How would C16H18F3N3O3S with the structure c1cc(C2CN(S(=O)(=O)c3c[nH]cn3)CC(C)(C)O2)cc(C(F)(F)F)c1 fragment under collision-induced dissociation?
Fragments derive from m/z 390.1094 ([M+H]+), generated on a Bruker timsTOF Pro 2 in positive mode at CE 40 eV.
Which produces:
# SMALL
166.048 168.063 197.058 225.070
# MEDIUM
82.066 84.082 114.997 130.992 143.086 159.042 186.057 198.055 199.071 200.070 212.075 240.100
# LARGE
172.050 187.061 226.085 241.108
Ion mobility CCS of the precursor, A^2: 183.7
